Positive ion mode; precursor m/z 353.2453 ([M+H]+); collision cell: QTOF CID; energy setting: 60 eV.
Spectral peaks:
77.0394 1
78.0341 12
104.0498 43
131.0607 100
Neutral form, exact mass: 352.2375. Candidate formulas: C20H28N6 (+1.4 ppm), C17H29FN6O (-1.9 ppm), C19H32N2O4 (+5.2 ppm), C17H32N6S (-8.2 ppm); 26 CHNOPSFCl formulas within 10 ppm. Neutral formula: C20H28N6. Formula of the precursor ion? C20H29N6+. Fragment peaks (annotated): 131.0607 C8H7N2+; 104.0498 C7H6N+; 78.0341 C5H4N+. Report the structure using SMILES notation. CN(Cc1cnn2ccccc12)CC1CCCN(C)C1c1cnn(C)c1.
